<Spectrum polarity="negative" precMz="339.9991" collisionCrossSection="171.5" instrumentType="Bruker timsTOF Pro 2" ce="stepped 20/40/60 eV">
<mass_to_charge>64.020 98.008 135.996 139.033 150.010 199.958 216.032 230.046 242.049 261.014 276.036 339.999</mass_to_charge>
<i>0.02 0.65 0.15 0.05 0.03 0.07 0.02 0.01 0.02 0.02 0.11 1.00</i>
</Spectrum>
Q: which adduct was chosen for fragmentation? [M-H]-. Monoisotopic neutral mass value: 341.0059. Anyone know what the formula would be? C13H12ClN3O2S2. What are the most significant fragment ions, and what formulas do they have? 199.958 C7H3ClNO2S-, 135.996 C7H3ClN-, 98.008 C4H4NS-. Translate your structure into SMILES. Cc1cnc(C(C)NS(=O)(=O)c2cc(Cl)ccc2C#N)s1. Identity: 5-chloro-2-cyano-N-[1-(5-methyl-1,3-thiazol-2-yl)ethyl]benzene-1-sulfonamide.
